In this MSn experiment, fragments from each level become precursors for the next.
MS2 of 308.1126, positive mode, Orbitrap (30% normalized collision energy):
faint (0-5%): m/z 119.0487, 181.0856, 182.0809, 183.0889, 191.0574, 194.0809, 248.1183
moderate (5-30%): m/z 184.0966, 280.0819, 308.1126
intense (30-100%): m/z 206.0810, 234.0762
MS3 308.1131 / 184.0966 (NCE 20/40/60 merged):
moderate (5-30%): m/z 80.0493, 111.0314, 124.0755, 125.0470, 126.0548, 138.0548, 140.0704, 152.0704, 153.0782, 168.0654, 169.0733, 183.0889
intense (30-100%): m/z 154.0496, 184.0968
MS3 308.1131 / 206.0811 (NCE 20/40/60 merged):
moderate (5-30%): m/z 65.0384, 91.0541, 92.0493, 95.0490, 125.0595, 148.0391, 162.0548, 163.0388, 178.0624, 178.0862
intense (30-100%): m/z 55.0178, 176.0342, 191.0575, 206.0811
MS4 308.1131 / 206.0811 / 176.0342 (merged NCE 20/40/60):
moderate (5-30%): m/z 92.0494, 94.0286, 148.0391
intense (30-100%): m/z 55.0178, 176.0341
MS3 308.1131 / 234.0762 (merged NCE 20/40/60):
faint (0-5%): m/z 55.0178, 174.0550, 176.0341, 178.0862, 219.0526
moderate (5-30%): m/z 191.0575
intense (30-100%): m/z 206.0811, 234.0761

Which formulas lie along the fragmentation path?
C15H18NO6+, minus C4H6O3 gives C11H12NO3+, minus C2H6 gives C9H6NO3+
C15H18NO6+, minus C3H6O2 gives C12H12NO4+
Adduct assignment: [M+H]+
Formula: C15H17NO6
In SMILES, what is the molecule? CCOC(=O)c1cc(-c2c(OC)cc(OC)cc2OC)no1
What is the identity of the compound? ethyl 3-(2,4,6-trimethoxyphenyl)isoxazole-5-carboxylate
